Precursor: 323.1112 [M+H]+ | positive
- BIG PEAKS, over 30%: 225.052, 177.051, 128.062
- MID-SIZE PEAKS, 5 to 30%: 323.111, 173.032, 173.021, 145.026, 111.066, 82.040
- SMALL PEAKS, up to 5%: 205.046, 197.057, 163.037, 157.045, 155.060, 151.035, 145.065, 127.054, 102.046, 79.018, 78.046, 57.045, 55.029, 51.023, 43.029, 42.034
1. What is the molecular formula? C15H13F3N4O
2. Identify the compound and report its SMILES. Cc1nc(NCc2ccc(-c3cccc(C(F)(F)F)c3)o2)n[nH]1
3. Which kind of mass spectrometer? Orbitrap ID-X, MSn scans merged into one pseudo-MS2
4. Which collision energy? NCE 15/20/40/60 merged
